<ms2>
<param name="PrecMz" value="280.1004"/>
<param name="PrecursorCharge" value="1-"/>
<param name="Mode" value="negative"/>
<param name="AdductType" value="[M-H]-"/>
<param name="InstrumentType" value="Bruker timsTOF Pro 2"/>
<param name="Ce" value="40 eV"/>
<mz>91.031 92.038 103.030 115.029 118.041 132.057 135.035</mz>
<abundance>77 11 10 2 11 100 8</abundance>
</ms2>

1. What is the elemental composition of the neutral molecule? C15H12FN5
2. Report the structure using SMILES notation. N#Cc1c(F)cccc1NCCc1nnc2ccccn12
